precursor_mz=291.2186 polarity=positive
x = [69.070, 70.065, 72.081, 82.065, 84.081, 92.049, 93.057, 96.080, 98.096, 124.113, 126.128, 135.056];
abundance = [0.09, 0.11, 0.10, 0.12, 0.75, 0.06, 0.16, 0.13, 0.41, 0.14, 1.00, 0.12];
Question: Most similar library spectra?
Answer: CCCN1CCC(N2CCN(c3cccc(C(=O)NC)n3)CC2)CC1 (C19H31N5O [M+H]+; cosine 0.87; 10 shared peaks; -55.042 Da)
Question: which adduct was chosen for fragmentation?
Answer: [M+H]+
Question: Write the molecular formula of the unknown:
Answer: C16H26N4O
Question: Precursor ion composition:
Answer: C16H27N4O+
Question: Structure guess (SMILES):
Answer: CCCN1CCC(N(C)C(=O)NCc2ccncc2)CC1
Question: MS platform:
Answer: Bruker timsTOF Pro 2
Question: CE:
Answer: 60 eV
Question: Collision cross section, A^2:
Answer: 170.2
